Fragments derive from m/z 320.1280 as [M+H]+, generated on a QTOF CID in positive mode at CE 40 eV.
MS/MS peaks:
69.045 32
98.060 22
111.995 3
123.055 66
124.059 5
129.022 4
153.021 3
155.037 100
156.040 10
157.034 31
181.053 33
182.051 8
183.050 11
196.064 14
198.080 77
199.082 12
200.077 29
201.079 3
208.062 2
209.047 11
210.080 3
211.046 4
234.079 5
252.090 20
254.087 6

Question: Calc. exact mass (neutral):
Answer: 319.1200
Question: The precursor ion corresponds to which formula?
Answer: C15H19ClN5O+
Question: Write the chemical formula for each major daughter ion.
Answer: 198.080 C9H13ClN3+, 181.053 C9H10ClN2+, 155.037 C7H8ClN2+, 123.055 C6H7N2O+, 69.045 C3H5N2+
Question: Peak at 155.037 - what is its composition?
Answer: C7H8ClN2+
Question: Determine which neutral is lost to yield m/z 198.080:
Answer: C6H6N2O
Question: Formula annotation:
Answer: C15H18ClN5O
Question: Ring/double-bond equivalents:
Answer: 9
Question: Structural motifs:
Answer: amide, pyridine, piperazine, pyrazole, aryl chloride
Question: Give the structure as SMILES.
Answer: O=C(CCn1cccn1)N1CCN(c2ccc(Cl)cn2)CC1
